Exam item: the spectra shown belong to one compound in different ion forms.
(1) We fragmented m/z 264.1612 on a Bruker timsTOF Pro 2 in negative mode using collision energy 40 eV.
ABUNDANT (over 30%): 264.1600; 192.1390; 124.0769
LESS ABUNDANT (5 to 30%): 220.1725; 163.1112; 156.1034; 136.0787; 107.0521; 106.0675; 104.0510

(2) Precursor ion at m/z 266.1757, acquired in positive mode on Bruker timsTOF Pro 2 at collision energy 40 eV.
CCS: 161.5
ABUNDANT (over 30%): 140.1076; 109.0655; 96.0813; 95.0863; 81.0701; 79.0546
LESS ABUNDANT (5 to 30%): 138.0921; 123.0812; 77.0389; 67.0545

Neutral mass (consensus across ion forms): 265.1685 from 264.1612 as [M-H]-, 265.1684 from 266.1757 as [M+H]+
- Molecular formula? C15H23NO3
- Note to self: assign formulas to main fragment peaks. from the [M-H]- precursor, 192.1390 C12H18NO-; 136.0787 C8H10NO-; 124.0769 C7H10NO-; 107.0521 C7H7O-; 106.0675 C7H8N-
- SMILES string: C1(CCC(=O)O)CCCN(C(=O)C2C3CCCC32)C1
